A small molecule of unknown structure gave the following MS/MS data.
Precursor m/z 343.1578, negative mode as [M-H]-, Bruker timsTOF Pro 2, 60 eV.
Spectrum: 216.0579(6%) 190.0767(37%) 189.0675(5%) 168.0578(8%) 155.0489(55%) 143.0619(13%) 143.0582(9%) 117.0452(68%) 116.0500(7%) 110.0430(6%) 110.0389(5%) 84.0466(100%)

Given [M-H]-, one obtains M = 343.1578 + 1.0073 = 344.1651 Da.
With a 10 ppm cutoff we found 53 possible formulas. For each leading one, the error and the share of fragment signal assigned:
C18H21FN4O2 +0.6 ppm, 100%
C19H25N2O2P -0.8 ppm, 95%
C20H25ClN2O -1.4 ppm, 94%
C13H24N6O3S +5.9 ppm, 97%
Scoring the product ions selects C18H21FN4O2 (mass error +0.6 ppm, RDBE 10).
Key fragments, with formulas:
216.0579 C11H7FN3O-, loss of C7H13NO
190.0767 C10H9FN3-, loss of C8H11NO2
143.0619 C9H7N2-, loss of C9H13FN2O2
110.0430 C6H5FN-, loss of C12H15N3O2
84.0466 C4H6NO-, loss of C14H14FN3O
Likely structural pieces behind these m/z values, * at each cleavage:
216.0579 *C(=O)Nc1ccc(-n2cc(C)cn2)c(F)c1
190.0767 *Nc1ccc(-n2cc(C)cn2)c(F)c1
110.0430 *Nc1ccc(*)c(F)c1
84.0466 *N1CCCC1=O
Solution: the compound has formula C18H21FN4O2 and SMILES CCC(C(=O)Nc1ccc(-n2cc(C)cn2)c(F)c1)N1CCCC1=O.
